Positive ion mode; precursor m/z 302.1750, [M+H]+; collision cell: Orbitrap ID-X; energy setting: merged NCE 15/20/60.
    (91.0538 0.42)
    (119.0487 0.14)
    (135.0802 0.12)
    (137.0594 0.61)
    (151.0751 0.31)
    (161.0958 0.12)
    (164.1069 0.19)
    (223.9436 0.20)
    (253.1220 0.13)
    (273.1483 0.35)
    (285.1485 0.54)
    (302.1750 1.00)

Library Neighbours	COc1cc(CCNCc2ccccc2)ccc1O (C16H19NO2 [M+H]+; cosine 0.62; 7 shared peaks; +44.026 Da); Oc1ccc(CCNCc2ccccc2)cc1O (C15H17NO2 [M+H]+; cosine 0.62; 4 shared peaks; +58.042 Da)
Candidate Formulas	C18H23NO3 (-0.2 ppm), C12H24N5O2P (+3.2 ppm), C13H26F3NOS (-3.3 ppm); 12 CHNOPSFCl formulas within 5 ppm
Formula	C18H23NO3
Precursor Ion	C18H24NO3+
Fragments	285.1485 C18H21O3+; 137.0594 C8H9O2+; 91.0538 C7H7+
Smiles	COC1=CCC2=C(CCNC2Cc2ccc(O)c(OC)c2)C1
